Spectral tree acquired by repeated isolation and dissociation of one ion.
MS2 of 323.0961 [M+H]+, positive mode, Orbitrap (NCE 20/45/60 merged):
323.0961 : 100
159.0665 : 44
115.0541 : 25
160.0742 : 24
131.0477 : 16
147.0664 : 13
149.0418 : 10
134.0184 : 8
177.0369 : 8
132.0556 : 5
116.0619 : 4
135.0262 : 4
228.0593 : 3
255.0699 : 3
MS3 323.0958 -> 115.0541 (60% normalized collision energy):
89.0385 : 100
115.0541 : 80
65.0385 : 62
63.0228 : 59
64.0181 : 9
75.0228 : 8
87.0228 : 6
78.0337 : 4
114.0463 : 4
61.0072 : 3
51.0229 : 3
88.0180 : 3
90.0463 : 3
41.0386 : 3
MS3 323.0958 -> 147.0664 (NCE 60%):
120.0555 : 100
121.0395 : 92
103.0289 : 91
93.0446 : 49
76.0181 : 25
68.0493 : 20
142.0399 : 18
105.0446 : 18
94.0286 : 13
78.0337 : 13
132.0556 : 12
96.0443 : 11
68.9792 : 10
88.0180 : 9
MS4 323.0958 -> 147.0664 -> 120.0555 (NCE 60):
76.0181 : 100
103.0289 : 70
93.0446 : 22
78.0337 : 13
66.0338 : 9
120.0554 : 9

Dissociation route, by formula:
C17H15N4OS+ -(C10H8OS)-> C7H7N4+ -(CHN)-> C6H6N3+
What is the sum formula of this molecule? C17H14N4OS. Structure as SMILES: c1coc(C(CNc2ncnc3ncccc23)c2ccsc2)c1.
